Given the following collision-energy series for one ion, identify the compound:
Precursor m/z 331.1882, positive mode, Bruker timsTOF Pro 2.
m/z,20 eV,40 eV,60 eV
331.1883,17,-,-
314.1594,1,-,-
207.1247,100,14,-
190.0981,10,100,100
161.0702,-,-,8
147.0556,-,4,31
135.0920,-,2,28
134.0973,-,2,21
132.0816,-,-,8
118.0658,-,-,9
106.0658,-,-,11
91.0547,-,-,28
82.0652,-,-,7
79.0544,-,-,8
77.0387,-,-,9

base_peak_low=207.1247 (C10H15N4O+); base_peak_high=190.0981 (C10H12N3O+)
Adduct: [M+H]+
Formula: C16H22N6O2
Smiles: [nH]1nc(C2CCCN(Cc3nnc(C4CCC4)o3)C2)cc1C(N)=O
